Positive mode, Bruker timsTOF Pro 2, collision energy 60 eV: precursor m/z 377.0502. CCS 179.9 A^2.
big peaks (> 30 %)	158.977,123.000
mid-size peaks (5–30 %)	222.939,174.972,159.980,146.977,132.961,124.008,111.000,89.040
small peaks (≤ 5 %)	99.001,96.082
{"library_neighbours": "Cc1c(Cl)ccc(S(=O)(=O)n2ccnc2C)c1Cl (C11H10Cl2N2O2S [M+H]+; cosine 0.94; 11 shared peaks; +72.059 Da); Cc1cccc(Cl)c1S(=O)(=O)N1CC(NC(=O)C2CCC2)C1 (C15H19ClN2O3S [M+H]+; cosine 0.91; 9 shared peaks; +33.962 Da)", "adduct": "[M+H]+", "candidate_formulas": "C15H18Cl2N2O3S (+3.7 ppm), C14H4F4N8O (-4.0 ppm), C11H8ClF3N8O2 (+4.9 ppm); 197 CHNOPSFCl formulas within 10 ppm", "formula": "C15H18Cl2N2O3S", "precursor_ion": "C15H19Cl2N2O3S+", "fragments": "158.977 C7H5Cl2+; 146.977 C6H5Cl2+; 111.000 C6H4Cl+", "smiles": "O=S(=O)(c1c(Cl)ccc(C)c1Cl)N1CC(NC(=O)C2CCC2)C1"}
